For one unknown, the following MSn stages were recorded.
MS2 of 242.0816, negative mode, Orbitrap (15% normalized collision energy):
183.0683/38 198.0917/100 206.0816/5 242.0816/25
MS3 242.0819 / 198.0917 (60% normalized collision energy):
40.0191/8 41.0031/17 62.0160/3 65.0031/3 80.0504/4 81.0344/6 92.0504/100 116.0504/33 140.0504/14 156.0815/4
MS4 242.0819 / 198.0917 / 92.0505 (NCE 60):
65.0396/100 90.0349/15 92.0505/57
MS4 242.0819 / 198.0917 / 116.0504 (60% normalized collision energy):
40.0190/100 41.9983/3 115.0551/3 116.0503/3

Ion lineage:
C14H12NO3-, minus CO2 gives C13H12NO-, minus C7H6O gives C6H6N-
C14H12NO3-, minus CO2 gives C13H12NO-, minus C5H6O gives C8H6N-
{"adduct": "[M-H]-", "formula": "C14H13NO3", "smiles": "Cc1cc(=O)n(-c2ccccc2)c(C)c1C(=O)O"}
